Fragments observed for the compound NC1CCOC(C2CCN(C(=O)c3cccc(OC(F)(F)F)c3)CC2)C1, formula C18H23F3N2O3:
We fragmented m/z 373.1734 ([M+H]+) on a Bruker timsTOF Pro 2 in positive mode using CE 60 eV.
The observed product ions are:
75.0236	22
95.0298	300
123.0359	28
161.0213	294
179.0321	31
189.0176	1000
CCS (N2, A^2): 182.6
